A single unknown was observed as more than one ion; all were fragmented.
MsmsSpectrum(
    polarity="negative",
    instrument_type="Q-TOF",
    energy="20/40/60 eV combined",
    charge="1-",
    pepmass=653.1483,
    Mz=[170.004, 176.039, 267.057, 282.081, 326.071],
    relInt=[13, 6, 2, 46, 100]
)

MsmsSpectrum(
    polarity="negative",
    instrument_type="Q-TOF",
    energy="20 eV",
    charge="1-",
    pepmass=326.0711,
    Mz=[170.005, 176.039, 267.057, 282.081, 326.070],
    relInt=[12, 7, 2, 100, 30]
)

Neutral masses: 327.0778 from 653.1483 as [2M-H]-; 327.0784 from 326.0711 as [M-H]-.
FORMULA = C14H17NO6S
FRAGMENTS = from the [M-H]- precursor, 282.081 C13H16NO4S-; 176.039 C6H10NO3S-; 170.005 C7H6O3S-
SMILES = COc1cc(C(=O)O)ccc1S(=O)(=O)N(C1CC1)C1COC1
NAME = 4-[cyclopropyl(oxetan-3-yl)sulfamoyl]-3-methoxybenzoic acid
